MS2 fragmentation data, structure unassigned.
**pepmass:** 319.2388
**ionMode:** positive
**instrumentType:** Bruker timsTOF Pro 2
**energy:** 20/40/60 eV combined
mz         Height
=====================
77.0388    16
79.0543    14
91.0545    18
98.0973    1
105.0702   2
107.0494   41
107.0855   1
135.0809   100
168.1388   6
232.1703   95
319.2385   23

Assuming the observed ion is [M+H]+, M is 319.2388 - 1.0073 = 318.2315 Da.
At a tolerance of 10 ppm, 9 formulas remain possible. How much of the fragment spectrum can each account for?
C19H30N2O2 +2.5 ppm, 100%
C14H31ClN6 +5.2 ppm, 32%
C12H27FN8O +7.3 ppm, 39%
Preferred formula C19H30N2O2 -- +2.5 ppm, RDBE 6, strongest fragment support.
Subformula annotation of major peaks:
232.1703 C15H22NO+, loss of C4H9NO
135.0809 C9H11O+, loss of C10H20N2O
107.0494 C7H7O+, loss of C12H24N2O
91.0545 C7H7+, loss of C12H24N2O2; benzyl/tropylium
77.0388 C6H5+, loss of C13H26N2O2; phenyl
Fragment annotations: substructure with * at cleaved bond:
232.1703 *C1(NCc2cccc(OCC)c2)CCCCC1
135.0809 *Cc1cccc(OCC)c1
91.0545 *Cc1cccc(*)c1
77.0388 *c1cccc(*)c1
Compound: 1-{[(3-ethoxyphenyl)methyl]amino}-N-propylcyclohexane-1-carboxamide. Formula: C19H30N2O2. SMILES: CCCNC(=O)C1(NCc2cccc(OCC)c2)CCCCC1.
